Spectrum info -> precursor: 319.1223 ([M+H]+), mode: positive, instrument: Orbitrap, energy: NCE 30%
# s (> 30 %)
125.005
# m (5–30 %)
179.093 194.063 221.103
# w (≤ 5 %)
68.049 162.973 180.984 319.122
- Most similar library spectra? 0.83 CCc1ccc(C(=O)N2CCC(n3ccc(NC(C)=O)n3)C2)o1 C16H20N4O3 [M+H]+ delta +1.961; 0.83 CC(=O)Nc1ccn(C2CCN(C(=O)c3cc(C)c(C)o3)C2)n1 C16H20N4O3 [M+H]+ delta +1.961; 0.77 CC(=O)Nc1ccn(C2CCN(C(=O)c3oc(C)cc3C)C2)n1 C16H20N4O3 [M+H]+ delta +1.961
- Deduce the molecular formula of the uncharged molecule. C15H18N4O2S
- Suggested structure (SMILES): CC(=O)Nc1cnn(C2CCN(C(=O)c3cc(C)cs3)C2)c1
